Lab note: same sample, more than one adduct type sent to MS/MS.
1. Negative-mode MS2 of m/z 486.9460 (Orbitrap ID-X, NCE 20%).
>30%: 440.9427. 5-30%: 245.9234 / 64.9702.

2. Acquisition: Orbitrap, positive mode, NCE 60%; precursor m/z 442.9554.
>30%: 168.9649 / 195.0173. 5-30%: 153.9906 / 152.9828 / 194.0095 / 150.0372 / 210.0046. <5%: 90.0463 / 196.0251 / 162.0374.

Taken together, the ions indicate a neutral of 441.9478 from 486.9460 as [M+HCOO]-, 441.9481 from 442.9554 as [M+H]+.
1. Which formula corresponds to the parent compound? C16H15BrN2O2S3
2. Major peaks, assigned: from the [M+HCOO]- precursor, 440.9427 C16H14BrN2O2S3-; 245.9234 C7H5BrNO2S-; 64.9702 HO2S-
3. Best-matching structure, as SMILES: c1(Br)ccc(CNS(=O)(=O)c2cc(-c3csc(C)n3)sc2C)cc1
